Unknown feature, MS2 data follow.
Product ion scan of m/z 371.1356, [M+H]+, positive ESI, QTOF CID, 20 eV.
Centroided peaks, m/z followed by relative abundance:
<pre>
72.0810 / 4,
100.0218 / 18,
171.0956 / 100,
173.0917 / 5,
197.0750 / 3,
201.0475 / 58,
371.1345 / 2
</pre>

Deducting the [M+H]+ adduct from the precursor gives 371.1356 - 1.0073 = 370.1283 Da.
A 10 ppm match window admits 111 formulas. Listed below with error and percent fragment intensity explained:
C11H18N10O3S -0.2 ppm, 100%
C9H20F2N10S2 +0.4 ppm, 100%
C16H20F2N4O2S +2.2 ppm, 100%
Tie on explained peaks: C16H20F2N4O2S vs C11H18N10O3S. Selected C16H20F2N4O2S at +2.2 ppm, RDBE 8.
Annotated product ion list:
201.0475 C8H7F2N2O2+, loss of C8H14N2S
171.0956 C8H15N2S+, loss of C8H6F2N2O2
100.0218 C4H6NS+, loss of C12H15F2N3O2
72.0810 C4H10N+, loss of C12H11F2N3O2S
For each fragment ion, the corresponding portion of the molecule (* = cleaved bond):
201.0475 *C(=O)Nc1cccc(OCC(F)F)n1
171.0956 *N(CCc1nccs1)C(C)C
100.0218 *Cc1nccs1
72.0810 *CN(*)C(C)C
The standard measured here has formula C16H20F2N4O2S and structure CC(C)N(CCc1nccs1)C(=O)Nc1cccc(OCC(F)F)n1.
